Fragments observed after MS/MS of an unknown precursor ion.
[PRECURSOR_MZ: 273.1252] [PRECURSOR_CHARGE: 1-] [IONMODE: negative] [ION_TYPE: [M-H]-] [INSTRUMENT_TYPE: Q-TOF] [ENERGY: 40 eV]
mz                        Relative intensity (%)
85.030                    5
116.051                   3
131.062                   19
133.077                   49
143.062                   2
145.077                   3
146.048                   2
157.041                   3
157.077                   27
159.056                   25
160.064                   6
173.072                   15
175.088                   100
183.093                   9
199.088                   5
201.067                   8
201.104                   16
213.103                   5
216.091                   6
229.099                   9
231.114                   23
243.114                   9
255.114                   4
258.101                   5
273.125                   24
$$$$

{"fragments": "175.088 C10H11N2O-, 157.077 C10H9N2-, 133.077 C8H9N2-", "formula": "C15H18N2O3", "smiles": "CC(=O)N1CCc2c(NC(=O)C3CCOC3)cccc21"}
